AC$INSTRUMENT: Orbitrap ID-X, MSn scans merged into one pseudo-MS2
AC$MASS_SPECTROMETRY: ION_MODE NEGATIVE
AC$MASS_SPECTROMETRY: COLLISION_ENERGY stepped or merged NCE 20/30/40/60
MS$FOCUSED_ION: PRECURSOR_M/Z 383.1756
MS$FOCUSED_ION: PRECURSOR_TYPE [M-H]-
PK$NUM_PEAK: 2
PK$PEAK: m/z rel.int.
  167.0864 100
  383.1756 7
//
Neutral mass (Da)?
384.1838
Candidate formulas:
C25H24N2O2 (-2.3 ppm), C18H29FN4S2 (+2.9 ppm), C18H29N2O5P (+3.8 ppm); 42 CHNOPSFCl formulas within 5 ppm
Neutral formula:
C25H24N2O2
Which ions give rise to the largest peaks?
167.0864 C13H11-
Suggested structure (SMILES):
CC(=O)N1CCCc2cc(NC(=O)Cc3ccc(-c4ccccc4)cc3)ccc21
